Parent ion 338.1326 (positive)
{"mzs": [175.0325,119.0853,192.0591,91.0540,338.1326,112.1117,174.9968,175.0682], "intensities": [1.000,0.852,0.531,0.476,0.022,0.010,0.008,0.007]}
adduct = [M+H]+
neutral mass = 337.1249
formula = C19H19N3OS
fragments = 192.0591 C9H10N3S+; 175.0325 C9H7N2S+; 119.0853 C9H11+; 91.0540 C7H7+
diagnostic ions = 91.0540 = benzyl/tropylium
rdbe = 12
smiles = CCC(C(=O)NCc1nccnc1-c1cccs1)c1ccccc1
instrument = Orbitrap ID-X
collision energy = 30% (normalized)
